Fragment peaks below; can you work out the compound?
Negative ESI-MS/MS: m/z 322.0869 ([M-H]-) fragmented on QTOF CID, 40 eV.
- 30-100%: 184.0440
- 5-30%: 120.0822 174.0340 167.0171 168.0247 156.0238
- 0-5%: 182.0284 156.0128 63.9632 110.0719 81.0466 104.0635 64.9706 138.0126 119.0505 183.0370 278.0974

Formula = C14H17N3O4S
Smiles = CCc1ccc(S(=O)(=O)NCc2cnn(C)c2)cc1C(=O)O
